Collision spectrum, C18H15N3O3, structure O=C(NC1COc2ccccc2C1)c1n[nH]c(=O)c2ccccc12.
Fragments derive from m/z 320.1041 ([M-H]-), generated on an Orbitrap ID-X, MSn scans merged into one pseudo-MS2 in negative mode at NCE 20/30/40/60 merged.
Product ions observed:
41.998 21 CNO-
102.035 4
117.046 3 C7H5N2-
131.038 4 C8H5NO-
144.045 6 C9H6NO-
145.041 100 C8H5N2O-
169.041 6
170.049 4
173.036 3 C9H5N2O2-
174.043 11 C9H6N2O2-
187.051 4 C10H7N2O2-
188.046 11 C9H6N3O2-
212.046 15 C11H6N3O2-
213.054 15 C11H7N3O2-
214.062 45 C11H8N3O2-
302.093 10 C18H12N3O2-
320.104 46 C18H14N3O3-
